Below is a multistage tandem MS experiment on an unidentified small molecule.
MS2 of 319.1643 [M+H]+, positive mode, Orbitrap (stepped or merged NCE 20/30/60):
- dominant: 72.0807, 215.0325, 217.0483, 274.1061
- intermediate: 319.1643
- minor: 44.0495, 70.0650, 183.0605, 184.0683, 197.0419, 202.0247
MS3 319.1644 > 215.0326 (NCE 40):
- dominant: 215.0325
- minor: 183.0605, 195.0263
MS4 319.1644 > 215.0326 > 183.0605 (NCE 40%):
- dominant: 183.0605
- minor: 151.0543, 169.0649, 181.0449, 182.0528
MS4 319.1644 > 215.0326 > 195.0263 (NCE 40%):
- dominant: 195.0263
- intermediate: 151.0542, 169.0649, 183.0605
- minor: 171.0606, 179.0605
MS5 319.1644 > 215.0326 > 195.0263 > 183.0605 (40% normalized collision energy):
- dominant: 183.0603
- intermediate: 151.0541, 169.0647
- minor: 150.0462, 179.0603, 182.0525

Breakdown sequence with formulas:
C18H24FN2S+ -(C5H16N2)-> C13H8FS+ -(S)-> C13H8F+
C18H24FN2S+ -(C5H16N2)-> C13H8FS+ -(FH)-> C13H7S+
1. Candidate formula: C18H23FN2S
2. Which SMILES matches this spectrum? CN(C)CCN(C)Cc1ccccc1Sc1ccccc1F
